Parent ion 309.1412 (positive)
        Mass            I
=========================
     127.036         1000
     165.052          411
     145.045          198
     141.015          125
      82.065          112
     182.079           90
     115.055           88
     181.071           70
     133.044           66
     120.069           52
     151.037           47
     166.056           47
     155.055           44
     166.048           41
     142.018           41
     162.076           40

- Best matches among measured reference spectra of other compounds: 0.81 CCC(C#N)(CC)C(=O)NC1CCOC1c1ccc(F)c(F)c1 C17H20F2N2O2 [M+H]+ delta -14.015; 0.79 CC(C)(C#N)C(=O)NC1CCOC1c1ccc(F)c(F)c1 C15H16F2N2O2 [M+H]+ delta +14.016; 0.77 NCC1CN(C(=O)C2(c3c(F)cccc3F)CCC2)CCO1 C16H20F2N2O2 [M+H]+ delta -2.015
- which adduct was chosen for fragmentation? [M+H]+
- Which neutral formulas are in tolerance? C16H18F2N2O2 (+0.9 ppm), C21H21Cl (+2.4 ppm), C16H21FN2OS (-6.3 ppm); 32 CHNOPSFCl formulas within 10 ppm
- Molecular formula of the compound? C16H18F2N2O2
- Write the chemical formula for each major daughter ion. 182.079 C10H10F2N+, 181.071 C10H9F2N+, 165.052 C10H7F2+, 145.045 C10H6F+, 141.015 C7H3F2O+, 133.044 C9H6F+, 127.036 C7H5F2+, 82.065 C5H8N+
- Groups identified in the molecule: amide, nitrile, benzene ring, aryl fluoride
- Which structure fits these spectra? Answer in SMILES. CCC(C)(C#N)C(=O)NC1CCOC1c1ccc(F)c(F)c1
- Instrument: Bruker timsTOF Pro 2
- Which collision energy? 40 eV
- Collision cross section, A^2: 171.8
